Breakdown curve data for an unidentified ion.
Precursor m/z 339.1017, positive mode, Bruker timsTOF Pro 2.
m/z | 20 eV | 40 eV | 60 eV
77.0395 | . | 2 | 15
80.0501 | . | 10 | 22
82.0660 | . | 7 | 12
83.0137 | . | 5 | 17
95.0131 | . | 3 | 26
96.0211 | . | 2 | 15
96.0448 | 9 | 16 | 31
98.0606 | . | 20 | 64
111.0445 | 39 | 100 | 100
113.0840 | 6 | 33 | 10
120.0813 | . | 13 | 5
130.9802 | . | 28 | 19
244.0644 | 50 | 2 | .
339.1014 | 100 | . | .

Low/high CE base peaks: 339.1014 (C15H19N2O5S+) / 111.0445 (C6H7O2+).
{"adduct": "[M+H]+", "fragments": "244.0644 C10H14NO4S+, 130.9802 C4H3O3S+, 120.0813 C8H10N+, 113.0840 C6H11NO+, 111.0445 C6H7O2+, 98.0606 C5H8NO+, 96.0448 C5H6NO+, 82.0660 C5H8N+", "formula": "C15H18N2O5S", "smiles": "COC1CC(COc2cccnc2)N(S(=O)(=O)c2ccco2)C1"}
